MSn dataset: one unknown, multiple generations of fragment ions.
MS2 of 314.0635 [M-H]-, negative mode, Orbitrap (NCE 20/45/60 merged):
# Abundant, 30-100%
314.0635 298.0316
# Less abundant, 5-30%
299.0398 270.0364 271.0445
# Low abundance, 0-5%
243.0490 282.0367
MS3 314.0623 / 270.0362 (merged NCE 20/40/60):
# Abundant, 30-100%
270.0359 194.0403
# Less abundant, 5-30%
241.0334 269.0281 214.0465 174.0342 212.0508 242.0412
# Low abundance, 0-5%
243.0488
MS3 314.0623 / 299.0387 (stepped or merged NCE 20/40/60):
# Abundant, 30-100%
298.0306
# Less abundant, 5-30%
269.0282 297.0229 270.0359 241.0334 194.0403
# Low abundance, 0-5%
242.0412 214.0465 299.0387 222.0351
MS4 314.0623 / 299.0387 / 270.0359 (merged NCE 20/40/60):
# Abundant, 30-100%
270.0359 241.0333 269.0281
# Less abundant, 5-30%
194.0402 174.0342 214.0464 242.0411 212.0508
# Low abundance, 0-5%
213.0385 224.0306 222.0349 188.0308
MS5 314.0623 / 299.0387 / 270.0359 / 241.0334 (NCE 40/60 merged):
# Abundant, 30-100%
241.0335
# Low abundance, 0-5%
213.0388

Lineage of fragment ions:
C17H10F2NO3-, minus C2H4O gives C15H6F2NO2-
C17H10F2NO3-, minus CH3 gives C16H7F2NO3-, minus CHO gives C15H6F2NO2-, minus CHO gives C14H5F2NO-
Question: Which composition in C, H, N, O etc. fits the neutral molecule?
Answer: C17H11F2NO3
Question: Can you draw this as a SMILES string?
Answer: COc1ccc(C(=O)c2c[nH]c3cc(F)c(F)cc3c2=O)cc1
Question: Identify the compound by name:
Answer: 6,7-difluoro-3-(4-methoxybenzoyl)-1,4-dihydroquinolin-4-one
